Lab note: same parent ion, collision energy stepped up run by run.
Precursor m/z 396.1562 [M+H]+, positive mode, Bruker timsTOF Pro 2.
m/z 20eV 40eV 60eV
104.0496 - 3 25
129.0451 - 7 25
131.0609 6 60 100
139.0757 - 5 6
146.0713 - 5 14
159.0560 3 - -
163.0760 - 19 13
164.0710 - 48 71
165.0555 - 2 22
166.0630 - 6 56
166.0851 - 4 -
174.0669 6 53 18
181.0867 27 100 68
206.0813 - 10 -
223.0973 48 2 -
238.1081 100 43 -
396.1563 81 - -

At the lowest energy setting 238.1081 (C12H16NO4+) is the base peak; at the highest, 131.0609 (C8H7N2+) is.
Question: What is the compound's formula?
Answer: C21H21N3O5
Question: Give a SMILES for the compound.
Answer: N(C(=O)c1cnc2ccccc2n1)C(CC(=O)OC)c1ccc(OC)c(OC)c1
